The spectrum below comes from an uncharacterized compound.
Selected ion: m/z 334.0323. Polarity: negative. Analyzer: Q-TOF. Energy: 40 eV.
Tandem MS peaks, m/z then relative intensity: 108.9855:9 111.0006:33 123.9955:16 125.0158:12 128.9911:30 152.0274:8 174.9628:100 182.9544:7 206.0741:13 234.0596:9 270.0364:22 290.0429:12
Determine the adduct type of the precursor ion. [M-H]-
Monoisotopic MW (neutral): 335.0394
Peak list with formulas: 290.0429 C12H14ClFNO2S-; 270.0364 C12H13ClNO2S-; 234.0596 C12H12NO2S-; 174.9628 C6H4ClO2S-; 128.9911 C6H3ClF-; 111.0006 C6H4Cl-; 108.9855 C6H2Cl-
Q: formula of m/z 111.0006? C6H4Cl-
What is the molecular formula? C13H15ClFNO4S
Hydrogen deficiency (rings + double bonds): 6
Structural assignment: CC1C(C(=O)O)CCCN1S(=O)(=O)c1ccc(Cl)cc1F
